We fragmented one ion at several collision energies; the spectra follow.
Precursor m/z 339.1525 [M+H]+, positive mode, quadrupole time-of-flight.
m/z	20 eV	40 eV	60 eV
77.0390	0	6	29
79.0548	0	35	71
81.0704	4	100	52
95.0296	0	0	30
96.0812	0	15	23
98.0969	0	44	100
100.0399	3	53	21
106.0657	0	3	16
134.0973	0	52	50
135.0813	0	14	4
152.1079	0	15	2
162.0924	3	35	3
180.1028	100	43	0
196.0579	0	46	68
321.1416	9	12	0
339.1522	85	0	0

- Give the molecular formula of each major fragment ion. 321.1416 C17H19F2N2O2+, 196.0579 C10H8F2NO+, 106.0657 C7H8N+, 98.0969 C6H12N+, 96.0812 C6H10N+, 95.0296 C6H4F+, 77.0390 C6H5+
- So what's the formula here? C17H20F2N2O3
- Enter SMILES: CC(C)(C)c1cnc(CCC(=O)Nc2ccc(OC(F)F)cc2)o1
